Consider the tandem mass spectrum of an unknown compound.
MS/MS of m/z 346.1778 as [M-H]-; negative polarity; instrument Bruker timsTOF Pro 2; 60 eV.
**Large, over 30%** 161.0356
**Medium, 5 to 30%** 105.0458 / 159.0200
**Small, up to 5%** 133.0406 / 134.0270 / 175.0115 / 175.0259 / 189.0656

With [M-H]- as the ion type, we get M = 346.1778 + 1.0073 = 347.1851.
Accurate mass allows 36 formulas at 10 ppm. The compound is C18H25N3O4 (+1.6 ppm, 8 rings plus double bonds).
Reading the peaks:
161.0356 C8H5N2O2-, loss of C10H19NO2
159.0200 C8H3N2O2-, loss of C10H21NO2
133.0406 C7H5N2O-, loss of C11H19NO3
105.0458 C6H5N2-, loss of C12H19NO4
Everything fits 2-(morpholin-4-yl)-N-(3,3,5-trimethyl-4-oxo-2,3,4,5-tetrahydro-1,5-benzoxazepin-7-yl)acetamide, C18H25N3O4, SMILES CN1C(=O)C(C)(C)COc2ccc(NC(=O)CN3CCOCC3)cc21.
